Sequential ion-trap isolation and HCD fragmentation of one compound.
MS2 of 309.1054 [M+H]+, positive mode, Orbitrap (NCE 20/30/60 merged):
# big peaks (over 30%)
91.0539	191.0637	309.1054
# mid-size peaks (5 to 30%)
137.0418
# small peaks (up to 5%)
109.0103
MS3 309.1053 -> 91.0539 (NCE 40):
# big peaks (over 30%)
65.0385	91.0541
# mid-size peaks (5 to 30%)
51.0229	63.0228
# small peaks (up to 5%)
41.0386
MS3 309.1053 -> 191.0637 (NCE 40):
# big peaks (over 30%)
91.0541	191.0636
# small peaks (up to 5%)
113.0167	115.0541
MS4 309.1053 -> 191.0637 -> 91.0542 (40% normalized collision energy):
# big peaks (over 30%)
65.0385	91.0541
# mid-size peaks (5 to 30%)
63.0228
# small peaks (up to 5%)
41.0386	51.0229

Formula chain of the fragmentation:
C18H17N2OS+ -(C11H10N2OS)-> C7H7+
C18H17N2OS+ -(C8H6O)-> C10H11N2S+ -(C3H4N2S)-> C7H7+
Question: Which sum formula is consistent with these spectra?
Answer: C18H16N2OS
Question: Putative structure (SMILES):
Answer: c1ccc(Cc2cnc(NC(=O)Cc3ccccc3)s2)cc1
